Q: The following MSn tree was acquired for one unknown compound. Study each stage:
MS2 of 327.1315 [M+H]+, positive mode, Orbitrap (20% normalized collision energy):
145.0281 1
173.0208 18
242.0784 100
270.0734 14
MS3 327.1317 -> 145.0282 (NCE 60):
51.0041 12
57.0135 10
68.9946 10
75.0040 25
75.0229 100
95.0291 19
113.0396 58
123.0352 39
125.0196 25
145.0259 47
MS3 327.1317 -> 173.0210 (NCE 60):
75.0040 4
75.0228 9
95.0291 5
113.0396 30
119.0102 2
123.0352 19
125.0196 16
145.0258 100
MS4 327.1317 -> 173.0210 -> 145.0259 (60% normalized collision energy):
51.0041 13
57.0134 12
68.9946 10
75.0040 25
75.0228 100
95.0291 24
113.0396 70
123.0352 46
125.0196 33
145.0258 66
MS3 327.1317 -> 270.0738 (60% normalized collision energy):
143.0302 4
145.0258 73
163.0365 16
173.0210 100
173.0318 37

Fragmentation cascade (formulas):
C16H18F3N2O2+ -(C8H14N2O)-> C8H4F3O+ -(CO)-> C7H4F3+
C16H18F3N2O2+ -(C3H7N)-> C13H11F3NO2+
- Which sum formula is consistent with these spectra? C16H17F3N2O2
- Annotation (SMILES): O=C(NC1CC1)C1CCCN1C(=O)c1cccc(C(F)(F)F)c1
